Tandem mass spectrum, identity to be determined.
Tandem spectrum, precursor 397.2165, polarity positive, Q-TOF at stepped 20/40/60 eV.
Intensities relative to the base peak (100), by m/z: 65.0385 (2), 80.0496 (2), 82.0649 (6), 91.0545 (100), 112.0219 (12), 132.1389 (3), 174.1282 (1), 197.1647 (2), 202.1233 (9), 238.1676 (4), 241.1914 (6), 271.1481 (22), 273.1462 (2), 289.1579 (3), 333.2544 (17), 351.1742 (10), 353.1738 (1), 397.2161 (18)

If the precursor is [M+H]+, then M = 397.2165 - 1.0073 = 396.2092 Da.
At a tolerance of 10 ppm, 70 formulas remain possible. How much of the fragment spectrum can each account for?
C19H30FN4O2P +0.5 ppm, 84%
C18H26F2N6O2 +1.7 ppm, 85%
C20H32N2O4S +2.4 ppm, 99%
C14H33N6O3PS +5.0 ppm, 94%
Fragment-based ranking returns C20H32N2O4S; error = +2.4 ppm, RDBE = 6.
Product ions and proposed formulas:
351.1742 C18H27N2O3S+, loss of ethanol (C2H6O)
271.1481 C13H23N2O2S+, loss of C7H10O2
241.1914 C13H25N2O2+, loss of C7H8O2S
132.1389 C7H18NO+, loss of C13H15NO3S
112.0219 C5H6NS+, loss of C15H27NO4
91.0545 C7H7+, loss of C13H26N2O4S; benzyl/tropylium
82.0649 C5H8N+, loss of C15H25NO4S
Fragment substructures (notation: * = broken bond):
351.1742 *CC(NC(=O)C1CCN(S(=O)(=O)Cc2ccccc2)CC1)C(C)C
241.1914 *N1CCC(C(=O)NC(COCC)C(C)C)CC1
132.1389 *NC(COCC)C(C)C
91.0545 *Cc1ccccc1
Formula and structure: C20H32N2O4S; C1CN(S(=O)(=O)Cc2ccccc2)CCC1C(=O)NC(COCC)C(C)C
